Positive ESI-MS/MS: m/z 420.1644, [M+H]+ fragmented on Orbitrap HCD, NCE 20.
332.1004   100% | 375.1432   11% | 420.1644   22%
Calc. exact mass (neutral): 419.1569. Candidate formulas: C20H20F3N5O2 (+0.5 ppm), C25H23ClFN3 (+1.6 ppm), C15H30ClNO10 (+3.1 ppm), C17H26F5NO3S (+4.2 ppm); 73 CHNOPSFCl formulas within 5 ppm. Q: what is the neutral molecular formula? C20H20F3N5O2. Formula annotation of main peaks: 375.1432 C19H18F3N4O+, 332.1004 C17H13F3N3O+. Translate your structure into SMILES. CC(NCc1nc2ccc(Oc3cc(F)c(F)c(F)c3)nc2n1C1CCC1)C(N)=O.
